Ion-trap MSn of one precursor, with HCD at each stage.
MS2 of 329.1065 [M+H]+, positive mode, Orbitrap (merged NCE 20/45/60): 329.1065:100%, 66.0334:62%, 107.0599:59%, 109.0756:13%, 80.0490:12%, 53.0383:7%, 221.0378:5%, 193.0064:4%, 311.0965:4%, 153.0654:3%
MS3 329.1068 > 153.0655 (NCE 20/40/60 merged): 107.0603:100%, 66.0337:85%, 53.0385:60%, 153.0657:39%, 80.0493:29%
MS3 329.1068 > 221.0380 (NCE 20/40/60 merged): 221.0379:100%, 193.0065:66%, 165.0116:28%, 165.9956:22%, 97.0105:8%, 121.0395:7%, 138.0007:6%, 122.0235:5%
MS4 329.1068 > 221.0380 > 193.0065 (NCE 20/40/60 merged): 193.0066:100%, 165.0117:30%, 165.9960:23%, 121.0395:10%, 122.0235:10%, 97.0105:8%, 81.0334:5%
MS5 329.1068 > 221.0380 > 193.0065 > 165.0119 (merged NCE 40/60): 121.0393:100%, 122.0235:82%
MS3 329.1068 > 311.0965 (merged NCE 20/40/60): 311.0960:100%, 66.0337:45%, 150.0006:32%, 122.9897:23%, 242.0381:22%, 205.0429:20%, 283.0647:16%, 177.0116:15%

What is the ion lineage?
C16H17N4O2S+ -(C6H8N2)-> C10H9N2O2S+ -(C2H4)-> C8H5N2O2S+ -(CO)-> C7H5N2OS+
C16H17N4O2S+ -(H2O)-> C16H15N4OS+
FORMULA	C16H16N4O2S
SMILES	C(C)Oc1ccc2nc(NC(=O)c3ncnc(C)c3C)sc2c1
